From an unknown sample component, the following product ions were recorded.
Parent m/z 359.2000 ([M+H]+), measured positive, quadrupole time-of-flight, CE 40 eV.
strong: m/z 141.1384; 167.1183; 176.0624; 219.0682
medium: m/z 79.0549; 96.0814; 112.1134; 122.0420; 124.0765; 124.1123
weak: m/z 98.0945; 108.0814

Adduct [M+H]+ -> M = 359.2000 - 1.0073 = 358.1927 Da
Accurate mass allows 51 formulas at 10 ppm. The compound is C18H23FN6O (+2.8 ppm, 10 rings plus double bonds).
Explained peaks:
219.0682 C10H8FN4O+, loss of C8H16N2
176.0624 C9H7FN3+, loss of C9H17N3O
167.1183 C9H15N2O+, loss of C9H9FN4
141.1384 C8H17N2+, loss of C10H7FN4O
124.1123 C8H14N+, loss of C10H10FN5O
124.0765 C7H10NO+, loss of C11H14FN5
112.1134 C7H14N+, loss of C11H10FN5O
96.0814 C6H10N+, loss of C12H14FN5O
The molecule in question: N-{[3-(4-fluorophenyl)-1H-1,2,4-triazol-5-yl]methyl}-7-methyl-2,7-diazaspiro[4.4]nonane-2-carboxamide (C18H23FN6O), SMILES CN1CCC2(CCN(C(=O)NCc3nc(-c4ccc(F)cc4)n[nH]3)C2)C1.
